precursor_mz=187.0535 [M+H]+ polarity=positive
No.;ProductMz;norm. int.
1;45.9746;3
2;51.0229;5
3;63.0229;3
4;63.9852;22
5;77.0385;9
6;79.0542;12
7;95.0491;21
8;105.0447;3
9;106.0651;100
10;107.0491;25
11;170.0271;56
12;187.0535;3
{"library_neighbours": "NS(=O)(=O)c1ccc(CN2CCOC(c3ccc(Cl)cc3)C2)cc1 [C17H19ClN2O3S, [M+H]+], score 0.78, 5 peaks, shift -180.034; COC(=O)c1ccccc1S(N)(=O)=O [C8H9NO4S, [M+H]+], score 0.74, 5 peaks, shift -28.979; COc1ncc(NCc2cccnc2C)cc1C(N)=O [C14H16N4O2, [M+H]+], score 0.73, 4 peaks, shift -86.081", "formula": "C7H10N2O2S", "rdbe": "4", "smiles": "NCc1ccc(S(N)(=O)=O)cc1", "name": "mafenide", "instrument": "Orbitrap ID-X, MSn scans merged into one pseudo-MS2", "collision_energy": "stepped or merged NCE 15/20/40/60"}
